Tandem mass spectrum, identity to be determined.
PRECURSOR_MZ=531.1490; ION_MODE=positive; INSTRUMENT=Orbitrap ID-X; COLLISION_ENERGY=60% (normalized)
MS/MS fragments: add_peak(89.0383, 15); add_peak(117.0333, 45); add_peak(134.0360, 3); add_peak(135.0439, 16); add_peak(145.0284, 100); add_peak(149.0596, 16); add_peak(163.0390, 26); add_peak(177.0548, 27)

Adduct [M+H]+ -> M = 531.1490 - 1.0073 = 530.1417 Da
Within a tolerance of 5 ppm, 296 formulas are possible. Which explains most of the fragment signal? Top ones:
C21H27ClN4O10 +0.3 ppm, 100%
C32H28Cl2O3 +0.3 ppm, 100%
C22H30F4O6S2 -0.5 ppm, 100%
C26H26O12 -1.3 ppm, 100%
Parsimony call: C26H26O12 (-1.3 ppm, RDBE 14) beats C32H28Cl2O3, which covers the fragments equally but needs more heteroatom kinds.
Breaking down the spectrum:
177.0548 C10H9O3+, loss of C16H18O9
163.0390 C9H7O3+, loss of C17H20O9; caffeoyl acylium
149.0596 C9H9O2+, loss of C17H18O10
145.0284 C9H5O2+, loss of C17H22O10
135.0439 C8H7O2+, loss of C18H20O10
117.0333 C8H5O+, loss of C18H22O11
89.0383 C7H5+, loss of C19H22O12
Structural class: Alcohols and polyols
Verdict: COc1ccc(C=CC(=O)OC2C(O)CC(O)(C(=O)O)CC2OC(=O)C=Cc2ccc(O)c(O)c2)cc1O (formula C26H26O12).
